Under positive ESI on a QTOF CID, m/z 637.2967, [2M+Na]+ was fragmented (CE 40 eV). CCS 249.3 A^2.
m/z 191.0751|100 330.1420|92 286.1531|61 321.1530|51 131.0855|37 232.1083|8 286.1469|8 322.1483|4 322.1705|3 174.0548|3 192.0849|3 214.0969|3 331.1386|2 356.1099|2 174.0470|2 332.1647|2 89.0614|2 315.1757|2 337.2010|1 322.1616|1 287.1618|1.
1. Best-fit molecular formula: C15H21N3O4
2. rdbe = 7
3. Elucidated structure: Cn1nc(C2CCCN(C(=O)OCC3CC3)C2)cc1C(=O)O
